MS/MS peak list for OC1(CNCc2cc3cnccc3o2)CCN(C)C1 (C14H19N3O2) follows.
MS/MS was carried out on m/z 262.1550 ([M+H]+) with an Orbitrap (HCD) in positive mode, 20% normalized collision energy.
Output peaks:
minor:
201.102 [C12H13N2O+],163.087 [C9H11N2O+],134.060 [C8H8NO+],114.091 [C6H12NO+],82.065 [C5H8N+]
moderate:
161.071 [C9H9N2O+],129.102 [C6H13N2O+],100.076 [C5H10NO+],94.065 [C6H8N+]
major:
262.155 [C14H20N3O2+],132.044 [C8H6NO+],84.081 [C5H10N+]
